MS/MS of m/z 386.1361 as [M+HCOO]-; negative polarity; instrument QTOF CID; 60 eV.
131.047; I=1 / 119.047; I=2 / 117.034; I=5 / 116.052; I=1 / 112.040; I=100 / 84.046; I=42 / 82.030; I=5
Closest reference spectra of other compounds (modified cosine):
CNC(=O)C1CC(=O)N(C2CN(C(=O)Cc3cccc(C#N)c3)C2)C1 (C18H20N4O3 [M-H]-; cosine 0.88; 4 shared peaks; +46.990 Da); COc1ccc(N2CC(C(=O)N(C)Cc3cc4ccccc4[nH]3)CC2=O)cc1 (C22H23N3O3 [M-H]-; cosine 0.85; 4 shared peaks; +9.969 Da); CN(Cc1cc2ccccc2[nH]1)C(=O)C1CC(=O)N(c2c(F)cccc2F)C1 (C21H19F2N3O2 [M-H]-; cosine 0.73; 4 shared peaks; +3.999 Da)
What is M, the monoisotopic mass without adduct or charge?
341.1376
Formula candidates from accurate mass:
C18H19N3O4 (+1.0 ppm), C11H16FN9O3 (+5.5 ppm), C14H25ClFNO5 (-7.7 ppm), C13H25F2N3OS2 (-8.2 ppm); 57 CHNOPSFCl formulas within 10 ppm
Formula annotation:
C18H19N3O4
What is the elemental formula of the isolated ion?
C19H20N3O6-
Assign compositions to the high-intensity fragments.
117.034 C8H5O-; 112.040 C5H6NO2-; 84.046 C4H6NO-; 82.030 C4H4NO-
In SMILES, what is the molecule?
CNC(=O)C1CC(=O)N(C2CN(C(=O)c3cc4ccccc4o3)C2)C1
